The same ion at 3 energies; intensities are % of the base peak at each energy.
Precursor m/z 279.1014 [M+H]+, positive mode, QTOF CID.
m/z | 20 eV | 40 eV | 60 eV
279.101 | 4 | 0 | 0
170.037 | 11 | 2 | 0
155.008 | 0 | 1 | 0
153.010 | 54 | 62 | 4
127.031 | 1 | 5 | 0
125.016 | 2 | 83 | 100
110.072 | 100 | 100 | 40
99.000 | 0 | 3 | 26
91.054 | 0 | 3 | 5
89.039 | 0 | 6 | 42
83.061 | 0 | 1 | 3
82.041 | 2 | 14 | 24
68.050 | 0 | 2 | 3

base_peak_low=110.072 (C5H8N3+); base_peak_high=125.016 (C7H6Cl+)
Annotated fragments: 170.037 C8H9ClNO+; 153.010 C8H6ClO+; 125.016 C7H6Cl+; 110.072 C5H8N3+; 89.039 C7H5+. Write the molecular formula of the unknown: C13H15ClN4O. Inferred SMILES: Cc1ccc(Cl)cc1C(=O)NC(C)(C)c1nnc[nH]1.
